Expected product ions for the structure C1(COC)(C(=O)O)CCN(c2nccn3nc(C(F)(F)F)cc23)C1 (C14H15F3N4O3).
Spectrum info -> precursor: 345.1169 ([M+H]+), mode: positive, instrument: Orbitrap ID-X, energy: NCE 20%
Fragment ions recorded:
strong (>30%): 345.1161 [C14H16F3N4O3+]
medium (5-30%): 267.0849 [C12H10F3N4+] 327.1059 [C14H14F3N4O2+]
weak (<5%): 113.0594 [C6H9O2+] 299.1113 [C13H14F3N4O+]
